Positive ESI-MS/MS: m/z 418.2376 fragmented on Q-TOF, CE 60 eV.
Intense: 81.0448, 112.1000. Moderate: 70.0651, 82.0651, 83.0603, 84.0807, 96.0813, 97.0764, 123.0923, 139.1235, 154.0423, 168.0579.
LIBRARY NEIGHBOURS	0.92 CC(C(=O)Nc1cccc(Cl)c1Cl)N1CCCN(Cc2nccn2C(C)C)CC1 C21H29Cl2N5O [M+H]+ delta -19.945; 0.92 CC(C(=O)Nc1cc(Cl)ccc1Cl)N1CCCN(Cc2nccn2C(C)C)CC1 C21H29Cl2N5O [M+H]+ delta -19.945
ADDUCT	[M+H]+
FORMULA	C22H32ClN5O
FRAGMENTS	123.0923 C7H11N2+, 112.1000 C6H12N2+, 81.0448 C4H5N2+
RDBE	9
SMILES	Cc1ccc(Cl)cc1NC(=O)C(C)N1CCCN(Cc2nccn2C(C)C)CC1
NAME	N-(5-chloro-2-methylphenyl)-2-(4-{[1-(propan-2-yl)-1H-imidazol-2-yl]methyl}-1,4-diazepan-1-yl)propanamide
